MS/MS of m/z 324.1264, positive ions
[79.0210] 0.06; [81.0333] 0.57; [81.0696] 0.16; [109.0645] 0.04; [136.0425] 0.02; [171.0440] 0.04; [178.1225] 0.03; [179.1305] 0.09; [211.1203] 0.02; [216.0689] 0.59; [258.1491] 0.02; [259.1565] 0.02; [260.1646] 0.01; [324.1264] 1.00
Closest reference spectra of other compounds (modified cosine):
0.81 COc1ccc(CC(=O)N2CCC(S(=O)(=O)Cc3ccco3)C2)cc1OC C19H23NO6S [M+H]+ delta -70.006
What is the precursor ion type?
[M+H]+
neutral_monoisotopic_mass:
323.1191
Predicted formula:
C16H21NO4S
Write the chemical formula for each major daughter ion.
216.0689 C9H14NO3S+, 179.1305 C11H17NO+, 178.1225 C11H16NO+, 109.0645 C7H9O+, 81.0696 C6H9+, 81.0333 C5H5O+, 79.0210 C2H7OS+
Sum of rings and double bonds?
7
Which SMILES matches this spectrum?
O=C(C1CC=CCC1)N1CCC(S(=O)(=O)Cc2ccco2)C1
Which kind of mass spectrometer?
Orbitrap ID-X
Which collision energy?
NCE 20%
